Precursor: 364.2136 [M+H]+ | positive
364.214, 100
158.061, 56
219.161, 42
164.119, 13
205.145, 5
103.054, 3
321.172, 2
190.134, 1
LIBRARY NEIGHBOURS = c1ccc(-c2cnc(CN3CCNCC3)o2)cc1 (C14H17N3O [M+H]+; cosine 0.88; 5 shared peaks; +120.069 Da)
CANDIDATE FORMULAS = C21H25N5O (+1.1 ppm), C21H33NS2 (+2.4 ppm), C18H29N5OS (-8.1 ppm); 32 CHNOPSFCl formulas within 10 ppm
FORMULA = C21H25N5O
PRECURSOR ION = C21H26N5O+
FRAGMENTS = 219.161 C12H19N4+, 205.145 C11H17N4+, 164.119 C9H14N3+, 158.061 C10H8NO+
SMILES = CC(C)c1ccnc(N2CCN(Cc3ncc(-c4ccccc4)o3)CC2)n1
INSTRUMENT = Bruker timsTOF Pro 2
COLLISION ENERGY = 20 eV
CCS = 201.7
